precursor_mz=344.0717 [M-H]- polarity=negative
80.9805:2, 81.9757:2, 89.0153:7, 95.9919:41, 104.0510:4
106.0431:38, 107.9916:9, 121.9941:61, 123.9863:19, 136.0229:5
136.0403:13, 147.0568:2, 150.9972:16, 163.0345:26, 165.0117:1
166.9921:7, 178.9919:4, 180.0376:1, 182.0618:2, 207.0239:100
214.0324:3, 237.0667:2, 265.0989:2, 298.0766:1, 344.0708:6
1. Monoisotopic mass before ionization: 345.0783
2. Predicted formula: C16H15N3O4S
3. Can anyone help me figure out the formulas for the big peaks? 207.0239 C9H7N2O2S-; 121.9941 C5H2N2S-; 95.9919 C4H2NS-
4. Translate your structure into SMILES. Cc1ccc([N+](=O)[O-])c(C(=O)Nc2sccc2C(=O)NC2CC2)c1
5. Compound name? N-cyclopropyl-2-(5-methyl-2-nitrobenzamido)thiophene-3-carboxamide
6. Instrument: Bruker timsTOF Pro 2
7. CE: 40 eV
8. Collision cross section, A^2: 179.7
